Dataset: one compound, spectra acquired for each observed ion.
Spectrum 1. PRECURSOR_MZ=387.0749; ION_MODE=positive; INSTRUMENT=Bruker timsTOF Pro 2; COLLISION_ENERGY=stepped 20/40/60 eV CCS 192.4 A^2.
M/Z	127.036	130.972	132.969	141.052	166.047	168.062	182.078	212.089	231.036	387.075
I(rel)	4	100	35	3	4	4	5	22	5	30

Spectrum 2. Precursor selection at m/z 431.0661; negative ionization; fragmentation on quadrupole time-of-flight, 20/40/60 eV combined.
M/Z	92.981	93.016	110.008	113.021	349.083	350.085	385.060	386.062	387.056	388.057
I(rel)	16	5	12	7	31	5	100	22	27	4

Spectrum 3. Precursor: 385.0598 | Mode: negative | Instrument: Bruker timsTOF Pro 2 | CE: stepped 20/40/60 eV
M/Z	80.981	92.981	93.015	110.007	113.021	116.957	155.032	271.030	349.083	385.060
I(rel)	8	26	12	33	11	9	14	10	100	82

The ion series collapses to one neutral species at 386.0676 from 387.0749 as [M+H]+; 386.0679 from 431.0661 as [M+HCOO]-; 386.0671 from 385.0598 as [M-H]-.
FORMULA: C17H17ClF2N2O2S
FRAGMENTS: from the [M-H]- precursor, 349.083 C17H15F2N2O2S-; 155.032 C8H5F2O-; 116.957 C4H2ClS-; 113.021 C6H3F2-; 110.007 C5H4NS-
SMILES: O=C(CN1CCOC(c2ccc(F)cc2F)C1)NCc1ccc(Cl)s1
